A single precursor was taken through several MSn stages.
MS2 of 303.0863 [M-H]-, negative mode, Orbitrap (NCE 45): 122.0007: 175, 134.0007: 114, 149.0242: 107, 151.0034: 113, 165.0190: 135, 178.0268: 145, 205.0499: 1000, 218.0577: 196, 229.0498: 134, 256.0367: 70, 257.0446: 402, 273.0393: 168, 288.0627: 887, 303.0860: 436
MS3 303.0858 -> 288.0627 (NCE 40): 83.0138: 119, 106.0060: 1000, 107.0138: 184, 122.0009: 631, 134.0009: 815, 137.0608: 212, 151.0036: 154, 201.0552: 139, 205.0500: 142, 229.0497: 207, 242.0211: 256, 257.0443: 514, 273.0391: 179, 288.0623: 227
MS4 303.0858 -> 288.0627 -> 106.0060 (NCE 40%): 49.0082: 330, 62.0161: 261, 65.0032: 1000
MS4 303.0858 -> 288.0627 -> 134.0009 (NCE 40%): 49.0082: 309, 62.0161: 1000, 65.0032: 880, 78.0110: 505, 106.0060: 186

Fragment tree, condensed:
C16H15O6- -(CH3)-> C15H12O6- -(C9H10O4)-> C6H2O2-
C16H15O6- -(CH3)-> C15H12O6- -(C8H10O3)-> C7H2O3-
Question: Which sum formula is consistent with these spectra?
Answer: C16H16O6
Question: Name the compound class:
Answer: Organoheterocyclic compounds > Benzofurans
Question: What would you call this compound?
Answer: 4-Hydroxy-2',6-dimethoxy-6'-methyl-3H,4'H-spiro[1-benzofuran-2,1'-cyclohex[2]ene]-3,4'-dione
Question: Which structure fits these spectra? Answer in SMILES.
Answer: COC1=CC(=O)CC(C)C12Oc1cc(OC)cc(O)c1C2=O
